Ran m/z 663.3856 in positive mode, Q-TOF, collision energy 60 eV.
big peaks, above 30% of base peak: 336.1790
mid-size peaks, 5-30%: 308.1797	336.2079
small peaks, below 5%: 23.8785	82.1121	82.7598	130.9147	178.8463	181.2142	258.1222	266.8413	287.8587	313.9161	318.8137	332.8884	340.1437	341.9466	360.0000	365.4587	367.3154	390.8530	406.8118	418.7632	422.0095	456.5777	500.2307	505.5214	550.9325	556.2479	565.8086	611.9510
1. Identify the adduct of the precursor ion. [2M+H]+
2. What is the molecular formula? C18H25N3O3
3. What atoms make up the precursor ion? C36H51N6O6+
4. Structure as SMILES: CNC(=O)c1ccc(CNC(=O)N2CCC3(CCCOC3)C2)cc1
